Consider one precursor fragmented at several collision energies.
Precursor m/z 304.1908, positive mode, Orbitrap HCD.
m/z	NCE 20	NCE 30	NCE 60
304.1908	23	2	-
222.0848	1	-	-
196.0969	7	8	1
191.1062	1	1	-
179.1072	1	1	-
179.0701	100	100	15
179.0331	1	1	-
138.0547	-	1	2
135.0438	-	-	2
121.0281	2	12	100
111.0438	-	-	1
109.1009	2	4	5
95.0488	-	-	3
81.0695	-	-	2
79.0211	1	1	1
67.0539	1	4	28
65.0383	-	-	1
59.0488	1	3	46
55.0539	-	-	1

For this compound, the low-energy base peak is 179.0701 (C10H11O3+) and the high-energy base peak is 121.0281 (C7H5O2+).
Give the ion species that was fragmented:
[M+H]+
Fragment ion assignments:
179.0701 C10H11O3+, 121.0281 C7H5O2+, 67.0539 C5H7+, 59.0488 C3H7O+
Anyone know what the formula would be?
C18H25NO3
Assigned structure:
c1(OCCOC)ccc(C(=O)NCCC2=CCCCC2)cc1
